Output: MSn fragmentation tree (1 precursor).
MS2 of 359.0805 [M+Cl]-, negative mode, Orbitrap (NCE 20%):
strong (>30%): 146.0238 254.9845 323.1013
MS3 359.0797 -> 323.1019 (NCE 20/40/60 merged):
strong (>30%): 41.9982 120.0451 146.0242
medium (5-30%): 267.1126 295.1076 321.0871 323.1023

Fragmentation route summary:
C18H16ClN2O4- -(ClH)-> C18H15N2O4-
FORMULA: C18H16N2O4
SMILES: O=C1c2ccccc2C(O)N1CCN1C(=O)c2ccccc2C1O
NAME: 2,2'-ethane-1,2-diylbis(3-hydroxy-2,3-dihydro-1H-isoindol-1-one)
